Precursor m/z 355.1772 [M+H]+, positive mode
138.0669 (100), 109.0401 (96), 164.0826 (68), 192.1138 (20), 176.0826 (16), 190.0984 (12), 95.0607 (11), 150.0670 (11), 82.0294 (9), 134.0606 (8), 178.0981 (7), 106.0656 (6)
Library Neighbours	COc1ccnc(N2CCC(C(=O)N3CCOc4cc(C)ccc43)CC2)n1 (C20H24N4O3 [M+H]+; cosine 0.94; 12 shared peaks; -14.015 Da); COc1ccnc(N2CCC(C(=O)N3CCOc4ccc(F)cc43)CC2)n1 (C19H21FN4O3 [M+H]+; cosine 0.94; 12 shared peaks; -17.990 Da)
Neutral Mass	354.1692
Formula	C19H22N4O3
Smiles	c12ccccc1N(C(=O)C1CCN(c3nccc(OC)n3)CC1)CCO2
Instrument	Bruker timsTOF Pro 2
Collision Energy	60 eV
Ccs	184.8
